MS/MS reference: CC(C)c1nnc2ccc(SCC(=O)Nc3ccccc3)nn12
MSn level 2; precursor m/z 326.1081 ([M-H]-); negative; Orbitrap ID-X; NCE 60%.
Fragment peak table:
ABUNDANT (>30%): 161.0824 [C8H9N4-]. LESS ABUNDANT (5-30%): 91.0295, 95.9907, 121.9938, 145.0512 [C7H5N4-], 146.0590 [C7H6N4-], 180.0560, 193.0542 [C8H9N4S-], 252.1245. LOW ABUNDANCE (<5%): 50.0031, 78.0222, 134.0715, 138.0375 [C7H8NS-], 150.0252, 177.0779, 181.0637.
